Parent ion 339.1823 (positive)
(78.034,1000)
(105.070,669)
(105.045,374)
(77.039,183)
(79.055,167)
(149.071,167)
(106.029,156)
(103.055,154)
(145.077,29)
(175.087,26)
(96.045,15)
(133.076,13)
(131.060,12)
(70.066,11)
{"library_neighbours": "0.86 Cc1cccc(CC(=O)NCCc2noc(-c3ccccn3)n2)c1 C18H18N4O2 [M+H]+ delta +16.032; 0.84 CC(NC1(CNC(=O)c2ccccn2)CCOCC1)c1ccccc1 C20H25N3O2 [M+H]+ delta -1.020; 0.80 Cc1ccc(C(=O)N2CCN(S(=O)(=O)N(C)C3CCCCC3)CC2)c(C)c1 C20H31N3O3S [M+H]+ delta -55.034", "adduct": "[M+H]+", "candidate_formulas": "C14H25F3N4S (-0.5 ppm), C19H22N4O2 (+2.2 ppm), C11H23F5N4O2 (+2.7 ppm), C16H26ClF3N2 (+4.0 ppm); 38 CHNOPSFCl formulas within 10 ppm", "formula": "C19H22N4O2", "diagnostic_ions": "77.039 = phenyl", "name": "N-[(2-methylphenyl)methyl]-4-(pyridine-2-carbonyl)piperazine-1-carboxamide", "smiles": "Cc1ccccc1CNC(=O)N1CCN(C(=O)c2ccccn2)CC1", "instrument": "Bruker timsTOF Pro 2", "collision_energy": "60 eV", "ccs": "171.2"}
